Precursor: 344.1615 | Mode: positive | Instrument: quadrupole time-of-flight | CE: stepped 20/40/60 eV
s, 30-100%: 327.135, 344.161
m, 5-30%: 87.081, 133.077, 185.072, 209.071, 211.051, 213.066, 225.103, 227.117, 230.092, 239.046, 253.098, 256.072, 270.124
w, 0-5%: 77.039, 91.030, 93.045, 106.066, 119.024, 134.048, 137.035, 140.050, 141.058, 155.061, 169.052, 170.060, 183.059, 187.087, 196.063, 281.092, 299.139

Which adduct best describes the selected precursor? [M+H]+. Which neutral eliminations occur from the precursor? H3N (ammonia) to 327.135. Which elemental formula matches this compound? C18H21N3O4. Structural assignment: CCOC(CC)C(=O)Nc1ccc(Oc2cccc(C(N)=O)c2)nc1.
